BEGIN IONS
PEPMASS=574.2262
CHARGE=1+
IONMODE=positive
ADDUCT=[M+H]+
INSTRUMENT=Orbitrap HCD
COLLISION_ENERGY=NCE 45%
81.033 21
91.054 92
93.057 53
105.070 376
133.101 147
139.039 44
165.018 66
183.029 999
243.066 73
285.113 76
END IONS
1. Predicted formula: C33H35NO6S
2. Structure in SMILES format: CC(C)c1ccccc1Cc1cc(C(=O)Nc2ccc(S(=O)(=O)c3ccccc3C(C)(C)C)cc2)c(O)c(O)c1O
3. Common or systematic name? TW-37
